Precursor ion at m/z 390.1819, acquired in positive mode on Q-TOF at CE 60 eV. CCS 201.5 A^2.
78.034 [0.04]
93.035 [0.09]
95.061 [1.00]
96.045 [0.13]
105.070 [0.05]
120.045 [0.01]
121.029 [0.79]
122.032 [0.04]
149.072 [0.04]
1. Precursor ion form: [M+H]+
2. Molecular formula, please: C23H23N3O3
3. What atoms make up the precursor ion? C23H24N3O3+
4. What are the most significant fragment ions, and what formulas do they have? 121.029 C7H5O2+; 95.061 C5H7N2+; 93.035 C6H5O+
5. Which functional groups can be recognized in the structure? amide, benzene ring, pyridine
6. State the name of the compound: 3-{[4-(1-phenylethoxy)phenyl]formamido}-N-(pyridin-4-yl)propanamide
7. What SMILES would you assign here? CC(Oc1ccc(C(=O)NCCC(=O)Nc2ccncc2)cc1)c1ccccc1
